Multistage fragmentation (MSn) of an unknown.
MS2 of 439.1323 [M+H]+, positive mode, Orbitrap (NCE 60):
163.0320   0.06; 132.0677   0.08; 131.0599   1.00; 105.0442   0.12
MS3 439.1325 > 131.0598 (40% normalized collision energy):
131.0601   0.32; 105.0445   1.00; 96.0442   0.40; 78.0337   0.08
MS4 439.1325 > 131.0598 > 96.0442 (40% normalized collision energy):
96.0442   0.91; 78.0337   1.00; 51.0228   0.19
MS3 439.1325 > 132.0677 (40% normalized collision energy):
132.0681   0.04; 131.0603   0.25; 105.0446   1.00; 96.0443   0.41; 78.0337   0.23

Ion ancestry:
C24H19N6OS+ -(C16H12N4OS)-> C8H7N2+
C24H19N6OS+ -(C16H11N4OS)-> C8H8N2+
Formula: C24H18N6OS
Smiles: c1(-c2ccc(OC)cc2)nc2ccccc2c2nnc(SCc3cn4ccccc4n3)n12
Name: 3-[({IMIDAZO[1,2-A]PYRIDIN-2-YL}METHYL)SULFANYL]-5-(4-METHOXYPHENYL)-[1,2,4]TRIAZOLO[4,3-C]QUINAZOLINE
